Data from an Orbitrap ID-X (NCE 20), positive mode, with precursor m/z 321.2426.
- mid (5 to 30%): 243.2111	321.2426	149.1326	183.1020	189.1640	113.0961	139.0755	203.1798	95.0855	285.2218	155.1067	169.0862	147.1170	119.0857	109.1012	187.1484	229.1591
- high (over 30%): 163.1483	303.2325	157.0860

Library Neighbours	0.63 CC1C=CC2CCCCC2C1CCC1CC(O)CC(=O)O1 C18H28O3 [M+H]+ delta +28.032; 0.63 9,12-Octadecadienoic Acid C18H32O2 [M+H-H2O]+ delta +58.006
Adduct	[M+H]+
Candidate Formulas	C20H32O3 (+0.6 ppm), C18H34F2S (+1.2 ppm), C13H32N6OS (-1.6 ppm), C15H33ClN4O (+3.2 ppm), C14H33N4O2P (+3.8 ppm); 6 CHNOPSFCl formulas within 5 ppm
Formula	C20H32O3
Np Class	Terpenoids; Diterpenoids
Groups	carboxylic acid
Smiles	CC1=CCC2C(C)(C)CCCC2(C)C12CCC(C)(CC(=O)O)O2
Name	Grindelic acid
Main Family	Asteraceae
